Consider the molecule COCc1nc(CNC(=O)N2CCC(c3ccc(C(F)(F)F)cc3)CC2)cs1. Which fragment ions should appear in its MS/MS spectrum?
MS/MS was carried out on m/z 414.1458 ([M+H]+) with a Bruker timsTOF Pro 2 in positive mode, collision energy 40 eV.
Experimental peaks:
s (> 30 %):
142.033 [C6H8NOS+] 153.012 [C6H5N2OS+]
m (5–30 %):
159.042 [C8H6F3+] 185.046 213.089 [C12H12F3+] 230.116 [C12H15F3N+]
w (≤ 5 %):
85.011 256.095 [C13H13F3NO+]
